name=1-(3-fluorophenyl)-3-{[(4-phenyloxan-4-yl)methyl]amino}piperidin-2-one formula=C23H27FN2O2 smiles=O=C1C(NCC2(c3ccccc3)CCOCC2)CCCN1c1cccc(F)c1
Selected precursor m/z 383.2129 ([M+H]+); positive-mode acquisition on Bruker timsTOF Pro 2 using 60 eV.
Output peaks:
164.0876 ... 87 (C10H11FN+) | 131.0860 ... 11 (C10H11+) | 129.0703 ... 50 (C10H9+) | 128.0627 ... 26 | 122.0406 ... 18 (C7H5FN+) | 117.0699 ... 14 (C9H9+) | 115.0546 ... 11 (C9H7+) | 91.0546 ... 100 (C7H7+)
